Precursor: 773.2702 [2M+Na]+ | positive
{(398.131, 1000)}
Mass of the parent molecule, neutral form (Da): 375.1417
Formula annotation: C19H22FN3O2S
Best-matching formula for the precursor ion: C38H44F2N6NaO4S2+
MS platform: Bruker timsTOF Pro 2
Collision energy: 40 eV
Collision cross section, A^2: 280.7
